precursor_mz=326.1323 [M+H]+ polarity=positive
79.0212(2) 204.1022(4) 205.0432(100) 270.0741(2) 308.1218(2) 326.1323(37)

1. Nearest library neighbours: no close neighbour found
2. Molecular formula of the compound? C18H19N3OS
3. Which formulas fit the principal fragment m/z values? 205.0432 C10H9N2OS+
4. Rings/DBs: 11
5. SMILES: c1cc(C)c(C)cc1NC(=O)CSc1nc2ccc(C)cc2[nH]1
6. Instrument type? Orbitrap ID-X
7. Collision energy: 20% (normalized)
